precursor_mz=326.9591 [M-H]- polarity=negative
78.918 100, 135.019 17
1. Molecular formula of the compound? C12H7BrF2N2O2
2. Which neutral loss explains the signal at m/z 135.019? C6H3BrF2
3. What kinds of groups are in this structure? amide; benzene ring; pyridine; aryl fluoride; aryl bromide
4. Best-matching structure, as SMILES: c1c(F)c(F)cc(C(=O)Nc2ncccc2O)c1Br
5. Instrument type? Bruker timsTOF Pro 2
6. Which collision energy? 40 eV
7. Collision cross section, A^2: 239.6
